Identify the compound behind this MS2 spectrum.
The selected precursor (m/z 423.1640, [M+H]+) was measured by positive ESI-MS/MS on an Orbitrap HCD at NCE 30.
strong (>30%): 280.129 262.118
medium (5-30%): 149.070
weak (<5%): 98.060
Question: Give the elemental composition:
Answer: C20H21F3N4O3
Question: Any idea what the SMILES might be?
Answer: c1cc(NC(=O)Cn2nc(C(=O)N3CCOCC3)cc2C2CC2)cc(C(F)(F)F)c1
